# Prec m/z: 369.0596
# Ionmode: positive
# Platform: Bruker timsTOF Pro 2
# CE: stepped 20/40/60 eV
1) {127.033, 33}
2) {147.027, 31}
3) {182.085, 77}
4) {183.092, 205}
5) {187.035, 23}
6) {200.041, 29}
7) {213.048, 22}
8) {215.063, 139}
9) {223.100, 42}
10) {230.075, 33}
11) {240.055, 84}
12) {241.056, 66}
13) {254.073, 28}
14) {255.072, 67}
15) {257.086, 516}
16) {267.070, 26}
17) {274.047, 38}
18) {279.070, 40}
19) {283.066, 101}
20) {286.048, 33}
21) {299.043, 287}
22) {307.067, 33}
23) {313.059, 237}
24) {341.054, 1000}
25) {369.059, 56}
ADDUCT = [M+H]+
FORMULA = C16H12N6OS2
PRECURSOR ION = C16H13N6OS2+
FRAGMENTS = 283.066 C14H11N4OS+, 257.086 C13H13N4S+, 255.072 C13H11N4S+
SMILES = Cn1ccnc1-c1sc(NC(=O)c2cnns2)nc1-c1ccccc1
